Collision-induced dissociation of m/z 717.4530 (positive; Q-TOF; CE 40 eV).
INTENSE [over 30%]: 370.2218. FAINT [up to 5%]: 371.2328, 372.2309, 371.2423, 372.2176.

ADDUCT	[2M+Na]+
FORMULA	C18H29N5O2
FRAGMENTS	370.2218 C18H29N5NaO2+
RDBE	7
